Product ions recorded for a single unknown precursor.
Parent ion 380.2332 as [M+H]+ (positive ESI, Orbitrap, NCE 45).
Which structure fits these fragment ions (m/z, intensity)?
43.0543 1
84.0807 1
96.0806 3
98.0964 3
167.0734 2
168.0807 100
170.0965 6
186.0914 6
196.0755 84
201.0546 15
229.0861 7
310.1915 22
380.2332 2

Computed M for [M+H]+: 380.2332 - 1.0073 = 379.2259
Accurate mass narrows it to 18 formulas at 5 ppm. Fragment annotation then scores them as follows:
C23H29N3O2 -0.1 ppm, 91%
C13H27F2N9O2 +0.9 ppm, 46%
C16H29N9S -1.9 ppm, 55%
C18H30ClN7 +2.1 ppm, 51%
C16H26FN9O +3.9 ppm, 58%
Selected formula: C23H29N3O2 (error -0.1 ppm, RDBE 11).
Major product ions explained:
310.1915 C19H24N3O+, loss of C4H6O
196.0755 C13H10NO+, loss of C10H20N2O
170.0965 C12H12N+, loss of C11H18N2O2
168.0807 C12H10N+, loss of C11H20N2O2
98.0964 C6H12N+, loss of C17H18N2O2
96.0806 C6H10N+, loss of C17H20N2O2
Our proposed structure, CC(C)C(=O)NCC1CCCN(C(=O)c2c3c(nc4ccccc24)CCC3)C1, matches the formula C23H29N3O2.
